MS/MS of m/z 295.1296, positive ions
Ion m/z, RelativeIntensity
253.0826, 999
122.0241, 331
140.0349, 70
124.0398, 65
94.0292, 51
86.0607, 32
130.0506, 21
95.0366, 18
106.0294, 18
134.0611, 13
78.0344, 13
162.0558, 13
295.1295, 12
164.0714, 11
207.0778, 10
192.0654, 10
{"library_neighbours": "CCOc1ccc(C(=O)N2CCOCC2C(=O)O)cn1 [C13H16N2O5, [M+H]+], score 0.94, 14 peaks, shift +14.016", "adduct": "[M+H]+", "formula": "C14H18N2O5", "fragments": "253.0826 C11H13N2O5+, 140.0349 C6H6NO3+, 124.0398 C6H6NO2+, 122.0241 C6H4NO2+, 94.0292 C5H4NO+", "rdbe": "7", "smiles": "CC(C)Oc1ccc(C(=O)N2CCOCC2C(=O)O)cn1", "name": "4-[6-(propan-2-yloxy)pyridine-3-carbonyl]morpholine-3-carboxylic acid", "instrument": "Bruker timsTOF Pro 2", "collision_energy": "20/40/60 eV combined", "ccs": "172.3"}
